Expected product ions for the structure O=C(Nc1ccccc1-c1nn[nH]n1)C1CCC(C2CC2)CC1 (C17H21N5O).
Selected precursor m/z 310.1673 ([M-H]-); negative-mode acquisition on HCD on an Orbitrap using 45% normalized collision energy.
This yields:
LARGE [> 30 %]:
131.0375 [C8H5NO-]
MEDIUM [5–30 %]:
42.0094	267.1502
SMALL [≤ 5 %]:
132.0453 [C8H6NO-]
